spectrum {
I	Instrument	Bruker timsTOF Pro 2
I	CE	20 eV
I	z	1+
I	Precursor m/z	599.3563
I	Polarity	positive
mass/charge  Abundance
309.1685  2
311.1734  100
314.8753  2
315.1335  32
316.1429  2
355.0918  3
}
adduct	[2M+Na]+
formula	C17H24N2O2
precursor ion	C34H48N4NaO4+
